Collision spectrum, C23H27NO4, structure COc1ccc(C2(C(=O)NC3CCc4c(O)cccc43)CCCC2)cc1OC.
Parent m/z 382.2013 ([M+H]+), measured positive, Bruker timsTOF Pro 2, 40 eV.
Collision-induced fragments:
- 67.054 | 2 (C5H7+)
- 105.070 | 15 (C8H9+)
- 112.076 | 5 (C6H10NO+)
- 133.065 | 100 (C9H9O+)
- 139.076 | 5 (C8H11O2+)
- 151.076 | 29 (C9H11O2+)
- 164.084 | 3 (C10H12O2+)
- 205.123 | 99 (C13H17O2+)
Ion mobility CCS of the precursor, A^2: 196.4
